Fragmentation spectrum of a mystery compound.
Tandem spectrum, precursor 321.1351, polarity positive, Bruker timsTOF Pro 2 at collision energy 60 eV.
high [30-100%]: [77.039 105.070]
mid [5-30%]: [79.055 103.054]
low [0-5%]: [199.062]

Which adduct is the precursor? [M+H]+. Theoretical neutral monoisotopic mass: 320.1273. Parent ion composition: C18H17N4O2+. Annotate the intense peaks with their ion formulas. 105.070 C8H9+; 103.054 C8H7+; 79.055 C6H7+; 77.039 C6H5+. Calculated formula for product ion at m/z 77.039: C6H5+. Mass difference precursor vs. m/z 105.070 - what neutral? C10H8N4O2. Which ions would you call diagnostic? 77.039 = phenyl. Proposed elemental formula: C18H16N4O2. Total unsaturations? 13. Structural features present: amide; benzene ring; pyridine. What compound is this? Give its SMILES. Cc1ccc(Cn2cccc(NC(=O)c3cnccn3)c2=O)cc1.
